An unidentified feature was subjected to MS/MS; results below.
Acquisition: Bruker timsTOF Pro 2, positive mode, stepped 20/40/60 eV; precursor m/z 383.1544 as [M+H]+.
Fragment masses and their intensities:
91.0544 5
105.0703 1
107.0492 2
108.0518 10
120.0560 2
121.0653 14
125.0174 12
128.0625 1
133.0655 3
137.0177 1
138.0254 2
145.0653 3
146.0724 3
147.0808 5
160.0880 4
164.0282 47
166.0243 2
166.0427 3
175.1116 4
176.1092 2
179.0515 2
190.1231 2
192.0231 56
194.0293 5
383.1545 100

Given [M+H]+, one obtains M = 383.1544 - 1.0073 = 382.1471 Da.
Taking C20H22N4O2S from the 112 candidates at 10 ppm (+2.0 ppm error, RDBE 12).
Diagnostic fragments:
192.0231 C8H6N3OS+, loss of C12H17NO
175.1116 C12H15O+, loss of C8H8N4OS
164.0282 C7H6N3S+, loss of C13H17NO2
147.0808 C10H11O+, loss of C10H12N4OS
125.0174 C5H5N2S+, loss of C15H18N2O2
121.0653 C8H9O+, loss of C12H14N4OS
91.0544 C7H7+, loss of C13H16N4O2S; benzyl/tropylium
Q: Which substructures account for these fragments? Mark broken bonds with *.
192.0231 *C(=O)c1cnc(-c2cnn(C)c2)s1
175.1116 *CCC(CC*)c1cccc(OC)c1
164.0282 *c1cnc(-c2cnn(C)c2)s1
121.0653 *C(*)c1cccc(OC)c1
The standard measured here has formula C20H22N4O2S and structure COc1cccc(C2CCN(C(=O)c3cnc(-c4cnn(C)c4)s3)CC2)c1.
